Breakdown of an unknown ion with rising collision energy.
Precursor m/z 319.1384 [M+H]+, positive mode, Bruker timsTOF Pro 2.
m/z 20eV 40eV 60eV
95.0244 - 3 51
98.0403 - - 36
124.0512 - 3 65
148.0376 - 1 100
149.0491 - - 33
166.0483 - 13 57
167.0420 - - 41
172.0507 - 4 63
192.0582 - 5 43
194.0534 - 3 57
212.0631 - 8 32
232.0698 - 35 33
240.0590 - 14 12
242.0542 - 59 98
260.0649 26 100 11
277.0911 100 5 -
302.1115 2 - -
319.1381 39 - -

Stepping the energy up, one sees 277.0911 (C10H12F3N4O2+) lose its lead to 148.0376 (C6H5F3N+).
Determine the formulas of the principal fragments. 277.0911 C10H12F3N4O2+, 260.0649 C10H9F3N3O2+, 242.0542 C10H7F3N3O+, 240.0590 C10H8F2N3O2+, 232.0698 C9H9F3N3O+, 212.0631 C9H8F2N3O+, 172.0507 C9H6N3O+, 166.0483 C6H7F3NO+
Molecular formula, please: C13H17F3N4O2
Proposed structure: CC(C)Oc1nccnc1N1CC(C(N)=O)C(C(F)(F)F)C1
